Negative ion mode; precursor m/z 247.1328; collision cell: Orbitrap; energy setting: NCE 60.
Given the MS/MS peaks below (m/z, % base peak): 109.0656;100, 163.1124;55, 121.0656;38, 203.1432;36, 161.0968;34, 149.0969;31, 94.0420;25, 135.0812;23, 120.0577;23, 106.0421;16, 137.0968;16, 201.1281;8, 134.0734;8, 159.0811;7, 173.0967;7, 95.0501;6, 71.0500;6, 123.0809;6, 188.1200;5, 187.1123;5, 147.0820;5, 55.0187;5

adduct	[M-H]-
neutral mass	248.1412
fragments	163.1124 C11H15O-, 121.0656 C8H9O-, 109.0656 C7H9O-
formula	C15H20O3
rdbe	6
class	Lipids and lipid-like molecules > Prenol lipids > Sesquiterpenoids
name	Rupestonic acid
smiles	C=C(C(=O)O)C1CCC(C)C2CC(=O)C(C)=C2C1
